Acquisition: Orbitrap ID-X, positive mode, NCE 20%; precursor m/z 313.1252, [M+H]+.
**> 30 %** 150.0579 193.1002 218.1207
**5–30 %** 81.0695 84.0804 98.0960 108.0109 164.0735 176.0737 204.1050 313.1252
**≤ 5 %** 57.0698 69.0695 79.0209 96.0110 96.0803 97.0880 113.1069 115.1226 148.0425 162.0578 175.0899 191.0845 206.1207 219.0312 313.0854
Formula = C11H24N2O4S2
Smiles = C(NS(C)(=O)=O)C1CCCCN1S(=O)(=O)CCCC
